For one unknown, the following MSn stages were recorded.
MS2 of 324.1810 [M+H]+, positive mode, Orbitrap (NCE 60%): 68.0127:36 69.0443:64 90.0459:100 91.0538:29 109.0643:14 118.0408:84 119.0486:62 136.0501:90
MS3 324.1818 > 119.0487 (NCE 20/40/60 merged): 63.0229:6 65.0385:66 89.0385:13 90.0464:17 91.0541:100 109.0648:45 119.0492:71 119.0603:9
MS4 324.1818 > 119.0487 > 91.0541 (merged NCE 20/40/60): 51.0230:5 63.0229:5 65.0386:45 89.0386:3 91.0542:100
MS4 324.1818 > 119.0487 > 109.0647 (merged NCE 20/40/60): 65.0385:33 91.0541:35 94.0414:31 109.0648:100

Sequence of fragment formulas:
C18H22N5O+ -(C10H15N5)-> C8H7O+ -(CO)-> C7H7+
Determine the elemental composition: C18H21N5O. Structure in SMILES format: Cc1cc(C)n(Cc2cccc(C(=O)Nc3c(C)n[nH]c3C)c2)n1.
